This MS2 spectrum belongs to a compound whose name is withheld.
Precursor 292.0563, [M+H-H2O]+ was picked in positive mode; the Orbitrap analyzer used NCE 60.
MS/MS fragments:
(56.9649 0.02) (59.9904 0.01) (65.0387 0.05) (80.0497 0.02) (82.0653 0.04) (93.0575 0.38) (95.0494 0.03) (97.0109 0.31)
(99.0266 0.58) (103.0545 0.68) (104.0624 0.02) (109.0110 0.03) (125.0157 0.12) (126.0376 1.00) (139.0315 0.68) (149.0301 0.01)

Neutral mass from [M+H-H2O]+: 292.0563 + 17.0033 = 309.0596 Da.
Taking C15H16ClNO2S from the 32 candidates at 5 ppm (+1.8 ppm error, RDBE 8).
Consistent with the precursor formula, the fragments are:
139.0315 C8H8Cl+, loss of C7H7NOS
126.0376 C6H8NS+, loss of C9H7ClO
125.0157 C7H6Cl+, loss of C8H9NOS; chlorobenzyl
109.0110 C6H5S+, loss of C9H10ClNO
103.0545 C8H7+, loss of C7H8ClNOS
99.0266 C5H7S+, loss of C10H8ClNO
97.0109 C5H5S+, loss of C10H10ClNO
82.0653 C5H8N+, loss of C10H7ClOS
Substructures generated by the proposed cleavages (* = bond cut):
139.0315 *CCc1cccc(Cl)c1
126.0376 *NCC(*)c1cccs1
125.0157 *Cc1cccc(Cl)c1
109.0110 *CC(*)c1cccs1
Spectrum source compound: O=C(CCc1cccc(Cl)c1)NCC(O)c1cccs1, C15H16ClNO2S.
